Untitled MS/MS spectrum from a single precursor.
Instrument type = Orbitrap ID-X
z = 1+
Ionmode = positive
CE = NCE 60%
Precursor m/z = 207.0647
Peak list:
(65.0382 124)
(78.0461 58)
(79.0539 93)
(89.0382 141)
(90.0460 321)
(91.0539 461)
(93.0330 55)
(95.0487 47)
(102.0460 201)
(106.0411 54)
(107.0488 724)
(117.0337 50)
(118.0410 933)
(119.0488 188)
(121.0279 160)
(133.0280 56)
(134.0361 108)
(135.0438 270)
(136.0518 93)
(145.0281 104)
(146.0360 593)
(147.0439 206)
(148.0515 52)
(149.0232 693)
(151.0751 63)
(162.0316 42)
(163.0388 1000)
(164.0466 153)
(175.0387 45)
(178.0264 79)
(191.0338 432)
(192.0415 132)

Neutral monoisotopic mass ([M+H]+): 207.0647 - 1.0073 = 206.0574 Da
6 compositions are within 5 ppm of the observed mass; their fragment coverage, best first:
C11H10O4 -2.4 ppm, 99%
C9H12F2OS -1.3 ppm, 57%
C5H11N4O3P +2.7 ppm, 44%
C6H11ClN4O2 +1.8 ppm, 42%
C12H11FS +4.2 ppm, 18%
C11H10O4 accounts for m/z 146.0360 as C9H6O2+, something the runner-up C9H12F2OS cannot do.
Given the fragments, C11H10O4 is the most plausible formula (-2.4 ppm; RDBE 7).
Can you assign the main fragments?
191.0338 C10H7O4+, loss of CH4
163.0388 C9H7O3+, loss of C2H4O
149.0232 C8H5O3+, loss of C3H6O
146.0360 C9H6O2+, loss of C2H5O2
118.0410 C8H6O+, loss of C3H5O3
Biosynthetic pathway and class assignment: Shikimates and Phenylpropanoids > Coumarins > Simple coumarins
Which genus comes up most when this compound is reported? Citrus
The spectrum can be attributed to 7,8-Dimethoxycoumarin, C11H10O4, COc1c(OC)ccc2ccc(=O)oc12.
